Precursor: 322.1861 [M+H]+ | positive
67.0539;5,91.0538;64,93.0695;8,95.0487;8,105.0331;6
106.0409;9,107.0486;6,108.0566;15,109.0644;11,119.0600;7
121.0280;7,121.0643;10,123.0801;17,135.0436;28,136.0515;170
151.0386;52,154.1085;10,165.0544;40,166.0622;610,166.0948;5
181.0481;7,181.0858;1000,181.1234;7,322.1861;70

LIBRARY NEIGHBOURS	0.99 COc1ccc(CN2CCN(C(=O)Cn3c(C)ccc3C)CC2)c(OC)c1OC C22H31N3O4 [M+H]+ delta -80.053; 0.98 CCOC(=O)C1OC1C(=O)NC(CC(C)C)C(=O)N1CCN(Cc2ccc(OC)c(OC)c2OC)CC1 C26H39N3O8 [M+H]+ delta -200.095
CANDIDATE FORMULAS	C14H27NO7 (+0.2 ppm), C13H25F2N5S (-3.3 ppm), C15H23N5O3 (-3.9 ppm); 10 CHNOPSFCl formulas within 5 ppm
FORMULA	C15H23N5O3
FRAGMENTS	181.0858 C10H13O3+, 165.0544 C9H9O3+, 151.0386 C8H7O3+, 91.0538 C7H7+
SMILES	CCCCn1nnnc1NCc1ccc(OC)c(OC)c1OC
INSTRUMENT	Orbitrap ID-X
COLLISION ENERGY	NCE 15/20/60 merged
